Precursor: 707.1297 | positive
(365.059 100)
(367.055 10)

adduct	[2M+Na]+
formula	C17H15ClN4S
instrument	Bruker timsTOF Pro 2
collision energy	40 eV
ccs	260.6
